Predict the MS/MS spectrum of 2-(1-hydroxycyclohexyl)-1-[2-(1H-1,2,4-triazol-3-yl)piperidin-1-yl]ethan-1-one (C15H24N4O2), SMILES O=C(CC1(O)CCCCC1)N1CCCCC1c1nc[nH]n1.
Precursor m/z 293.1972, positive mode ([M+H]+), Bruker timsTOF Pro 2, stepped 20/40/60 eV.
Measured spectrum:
<mz_array>70.0411 84.0818 95.0862 123.0811 136.0877 153.1143 179.0934 275.1874</mz_array>
<intensity_array>119 424 147 28 45 999 50 532</intensity_array>
CCS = 168.1
